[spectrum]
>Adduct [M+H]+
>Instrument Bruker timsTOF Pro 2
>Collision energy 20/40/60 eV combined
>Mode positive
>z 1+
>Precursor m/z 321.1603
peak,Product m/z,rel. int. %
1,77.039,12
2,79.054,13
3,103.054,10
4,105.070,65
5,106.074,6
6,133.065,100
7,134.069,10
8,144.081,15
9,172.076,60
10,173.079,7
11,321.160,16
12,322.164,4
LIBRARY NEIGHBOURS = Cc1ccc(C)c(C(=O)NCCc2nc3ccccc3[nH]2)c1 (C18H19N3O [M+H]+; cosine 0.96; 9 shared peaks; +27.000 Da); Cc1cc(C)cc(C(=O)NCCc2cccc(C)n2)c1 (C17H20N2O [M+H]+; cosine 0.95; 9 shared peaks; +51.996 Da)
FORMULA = C20H20N2O2
SMILES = Cc1cccc(C(=O)NCc2cc3ccccc3n(C)c2=O)c1C
